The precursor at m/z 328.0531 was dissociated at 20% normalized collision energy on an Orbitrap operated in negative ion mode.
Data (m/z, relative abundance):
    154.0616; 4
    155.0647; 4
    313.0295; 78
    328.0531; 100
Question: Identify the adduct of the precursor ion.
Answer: [M-H]-
Question: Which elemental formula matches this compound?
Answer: C13H16ClN3O3S
Question: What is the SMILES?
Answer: COc1ccc(NS(=O)(=O)c2cn(C(C)C)cn2)cc1Cl
